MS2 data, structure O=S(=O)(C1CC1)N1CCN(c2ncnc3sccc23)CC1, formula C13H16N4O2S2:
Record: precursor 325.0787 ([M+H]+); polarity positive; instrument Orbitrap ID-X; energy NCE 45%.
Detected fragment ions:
BIG PEAKS (above 30% of base peak) | 152.0275 165.0356 325.0800
MID-SIZE PEAKS (5-30%) | 164.0277 178.0438 192.0593 193.0668 219.0705
